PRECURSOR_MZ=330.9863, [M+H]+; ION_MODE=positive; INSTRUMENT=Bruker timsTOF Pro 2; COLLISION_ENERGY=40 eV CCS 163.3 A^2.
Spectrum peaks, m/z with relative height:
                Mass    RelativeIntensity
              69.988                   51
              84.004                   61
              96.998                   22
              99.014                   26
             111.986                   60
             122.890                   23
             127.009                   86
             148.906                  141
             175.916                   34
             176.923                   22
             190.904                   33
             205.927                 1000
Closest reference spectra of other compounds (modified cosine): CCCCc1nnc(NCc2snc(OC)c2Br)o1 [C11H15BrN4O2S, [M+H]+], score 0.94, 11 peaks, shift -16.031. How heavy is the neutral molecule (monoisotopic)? 329.9786. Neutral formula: C10H11BrN4O2S. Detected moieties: methoxy, aryl bromide. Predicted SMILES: COc1nsc(CNc2nnc(C3CC3)o2)c1Br.
